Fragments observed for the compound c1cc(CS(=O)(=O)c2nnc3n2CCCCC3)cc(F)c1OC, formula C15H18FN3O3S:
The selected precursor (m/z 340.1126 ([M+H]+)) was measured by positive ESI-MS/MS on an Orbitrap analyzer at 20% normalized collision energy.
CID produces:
High [> 30 %] at m/z 276.1507; 139.0553 [C8H8FO+].
Mid [5–30 %] at m/z 245.1323; 244.1242.
Low [≤ 5 %] at m/z 340.1122 [C15H19FN3O3S+].
